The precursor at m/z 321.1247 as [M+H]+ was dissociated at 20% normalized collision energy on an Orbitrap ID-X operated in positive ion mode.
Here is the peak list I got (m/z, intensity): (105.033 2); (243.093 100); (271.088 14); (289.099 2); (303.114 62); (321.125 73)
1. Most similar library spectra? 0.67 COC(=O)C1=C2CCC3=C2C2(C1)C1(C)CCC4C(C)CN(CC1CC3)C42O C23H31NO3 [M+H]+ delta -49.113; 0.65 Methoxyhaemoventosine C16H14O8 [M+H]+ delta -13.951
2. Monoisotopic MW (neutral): 320.1172
3. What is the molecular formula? C16H17FN2O4
4. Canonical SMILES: COC(=O)C1C(c2cccc(F)c2)c2c([nH][nH]c2=O)CC1(C)O
5. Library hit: methyl 4-(3-fluorophenyl)-3,6-dihydroxy-6-methyl-4,5,6,7-tetrahydro-1H-indazole-5-carboxylate
